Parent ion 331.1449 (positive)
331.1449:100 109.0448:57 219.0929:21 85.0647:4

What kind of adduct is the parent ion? [M+H]+. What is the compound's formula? C18H19FN2O3. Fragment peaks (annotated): 219.0929 C12H12FN2O+, 109.0448 C7H6F+, 85.0647 C5H9O+. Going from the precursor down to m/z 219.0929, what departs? C6H8O2. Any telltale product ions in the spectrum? 109.0448 = fluorobenzyl. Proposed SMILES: O=C(Nc1ccc(=O)n(Cc2cccc(F)c2)c1)C1CCCOC1. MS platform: Orbitrap ID-X. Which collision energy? 20% (normalized).
